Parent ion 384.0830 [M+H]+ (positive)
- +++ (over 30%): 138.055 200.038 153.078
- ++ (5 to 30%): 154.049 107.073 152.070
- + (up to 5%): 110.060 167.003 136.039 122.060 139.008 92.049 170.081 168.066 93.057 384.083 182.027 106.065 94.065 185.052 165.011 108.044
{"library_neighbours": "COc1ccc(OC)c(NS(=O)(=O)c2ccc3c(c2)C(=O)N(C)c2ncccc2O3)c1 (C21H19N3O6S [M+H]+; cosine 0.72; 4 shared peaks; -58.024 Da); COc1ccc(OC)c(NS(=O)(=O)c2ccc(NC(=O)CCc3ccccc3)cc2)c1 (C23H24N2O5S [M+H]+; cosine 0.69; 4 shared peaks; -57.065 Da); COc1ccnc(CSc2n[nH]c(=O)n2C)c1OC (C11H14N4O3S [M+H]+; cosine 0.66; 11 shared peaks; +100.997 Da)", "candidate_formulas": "C16H15F2N3O4S (+1.5 ppm), C13H14ClN7O5 (+3.2 ppm), C13H23Cl2N5S2 (-3.8 ppm), C10H18Cl2F3N5O3 (+4.8 ppm); 79 CHNOPSFCl formulas within 5 ppm", "formula": "C16H15F2N3O4S", "class": "Organoheterocyclic compounds > Benzimidazoles > Sulfinylbenzimidazoles", "smiles": "COc1ccnc(C[S+]([O-])c2nc3ccc(OC(F)F)cc3[nH]2)c1OC", "name": "pantoprazole", "instrument": "Orbitrap ID-X", "collision_energy": "stepped or merged NCE 15/20/60"}
